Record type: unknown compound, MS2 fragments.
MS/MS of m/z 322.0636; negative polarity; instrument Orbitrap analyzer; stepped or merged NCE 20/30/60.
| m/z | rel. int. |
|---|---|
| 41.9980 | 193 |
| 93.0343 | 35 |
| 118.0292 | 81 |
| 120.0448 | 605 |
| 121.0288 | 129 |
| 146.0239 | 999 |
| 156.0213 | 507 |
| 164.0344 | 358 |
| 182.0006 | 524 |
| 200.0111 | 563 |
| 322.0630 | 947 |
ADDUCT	[M-H]-
NEUTRAL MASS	323.0724
FORMULA	C16H15ClFNO3
GROUPS	phenol, carbamate, benzene ring, aryl fluoride, aryl chloride
SMILES	O=C(NCc1ccc(Cl)c(O)c1)OCCc1ccc(F)cc1
NAME	4-FLUOROPHENETHYL 4-CHLORO-3-HYDROXYBENZYLCARBAMATE
